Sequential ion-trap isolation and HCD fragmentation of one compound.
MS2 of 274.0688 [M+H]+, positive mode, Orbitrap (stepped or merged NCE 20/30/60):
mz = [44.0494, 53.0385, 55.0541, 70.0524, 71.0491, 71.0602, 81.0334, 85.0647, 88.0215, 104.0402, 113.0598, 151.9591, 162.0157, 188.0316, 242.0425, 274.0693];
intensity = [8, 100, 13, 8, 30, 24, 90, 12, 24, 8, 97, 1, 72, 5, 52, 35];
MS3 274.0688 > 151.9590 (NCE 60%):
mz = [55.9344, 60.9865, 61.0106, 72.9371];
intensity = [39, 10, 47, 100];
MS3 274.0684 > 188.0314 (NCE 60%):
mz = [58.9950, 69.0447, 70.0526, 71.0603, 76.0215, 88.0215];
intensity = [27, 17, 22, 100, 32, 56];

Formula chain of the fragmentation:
C10H16N3O2S2+ -(C4H6O2)-> C6H10N3S2+
Formula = C10H15N3O2S2
Smiles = COC(=O)C(Sc1nnc(N(C)C)s1)C1CC1
